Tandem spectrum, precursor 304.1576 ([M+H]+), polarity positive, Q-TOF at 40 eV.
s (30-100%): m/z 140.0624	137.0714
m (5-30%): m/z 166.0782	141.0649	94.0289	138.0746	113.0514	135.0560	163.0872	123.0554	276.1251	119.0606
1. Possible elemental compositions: C7H20ClF2N9 (+1.6 ppm), C15H18FN5O (+2.6 ppm), C13H23FN3O2P (-2.9 ppm), C12H22FN5OS (-8.5 ppm); 21 CHNOPSFCl formulas within 10 ppm
2. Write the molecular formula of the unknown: C15H18FN5O
3. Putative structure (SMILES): CCOc1cccc(N2CCN(c3ncc(F)cn3)CC2)n1
